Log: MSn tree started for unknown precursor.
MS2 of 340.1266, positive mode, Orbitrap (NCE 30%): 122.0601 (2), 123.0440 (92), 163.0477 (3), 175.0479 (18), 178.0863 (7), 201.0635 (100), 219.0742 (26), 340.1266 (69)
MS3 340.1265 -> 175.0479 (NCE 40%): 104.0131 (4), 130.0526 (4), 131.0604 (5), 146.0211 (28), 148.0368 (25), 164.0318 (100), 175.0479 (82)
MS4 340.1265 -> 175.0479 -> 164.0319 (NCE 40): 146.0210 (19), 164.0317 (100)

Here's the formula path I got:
C16H17F3N3O2+ -(C9H11NO2)-> C7H6F3N2+
Which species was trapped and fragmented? [M+H]+. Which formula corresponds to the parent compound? C16H16F3N3O2. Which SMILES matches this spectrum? Cc1cc(C(=O)NC2CN(c3cc(C(F)(F)F)ccn3)C2)c(C)o1.
